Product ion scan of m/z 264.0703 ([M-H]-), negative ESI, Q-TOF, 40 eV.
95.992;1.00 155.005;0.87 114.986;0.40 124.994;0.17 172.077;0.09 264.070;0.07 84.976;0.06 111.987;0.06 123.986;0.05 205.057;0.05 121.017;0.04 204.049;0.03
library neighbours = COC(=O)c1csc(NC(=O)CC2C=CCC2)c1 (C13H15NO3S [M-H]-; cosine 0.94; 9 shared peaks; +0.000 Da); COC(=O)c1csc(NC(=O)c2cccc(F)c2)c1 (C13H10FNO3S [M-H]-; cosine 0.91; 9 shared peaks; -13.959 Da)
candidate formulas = C7H14F3NO6 (+1.0 ppm), C13H15NO3S (+1.2 ppm), C13H12FNO4 (+9.6 ppm); 20 CHNOPSFCl formulas within 10 ppm
formula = C13H15NO3S
fragments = 155.005 C6H5NO2S-, 124.994 C5H3NOS-, 95.992 C4H2NS-
groups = ester, amide, methoxy, thiophene
smiles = COC(=O)c1csc(NC(=O)C2C3CCCC32)c1
